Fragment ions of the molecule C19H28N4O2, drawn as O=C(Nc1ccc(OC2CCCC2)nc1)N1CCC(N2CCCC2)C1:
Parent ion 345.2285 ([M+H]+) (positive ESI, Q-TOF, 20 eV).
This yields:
#m/z	Relative	label
113.108	0.04	C6H13N2+
137.035	0.60	C6H5N2O2+
139.087	0.03	C7H11N2O+
141.139	1.00	C8H17N2+
167.118	0.12	C9H15N2O+
205.098	0.51	C11H13N2O2+
277.166	0.23	C14H21N4O2+
345.229	0.19	C19H29N4O2+
CCS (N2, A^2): 195.7
